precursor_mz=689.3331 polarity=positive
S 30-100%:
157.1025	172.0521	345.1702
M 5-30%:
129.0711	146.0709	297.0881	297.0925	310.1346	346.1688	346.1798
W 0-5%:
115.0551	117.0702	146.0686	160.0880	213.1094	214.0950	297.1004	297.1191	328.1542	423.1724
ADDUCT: [2M+H]+
FORMULA: C21H20N4O
FRAGMENTS: 172.0521 C9H6N3O+, 157.1025 C12H13+, 146.0709 C8H8N3+, 129.0711 C10H9+, 117.0702 C9H9+
SMILES: O=C(NCC1CC12CCc1ccccc12)c1cccc(-n2cncn2)c1
INSTRUMENT: Bruker timsTOF Pro 2
COLLISION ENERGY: 60 eV
CCS: 273.4
